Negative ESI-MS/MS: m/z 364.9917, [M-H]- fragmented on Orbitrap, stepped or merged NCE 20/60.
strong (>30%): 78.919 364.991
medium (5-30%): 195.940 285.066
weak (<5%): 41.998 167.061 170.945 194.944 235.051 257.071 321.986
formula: C18H11BrN2O2
fragments: 285.066 C18H9N2O2-; 170.945 C6H4BrO-; 78.919 Br-
class: Phenylpyridines
smiles: N#Cc1c(-c2ccccc2)cc(-c2cc(Br)ccc2O)[nH]c1=O
name: TCS PIM-1 1
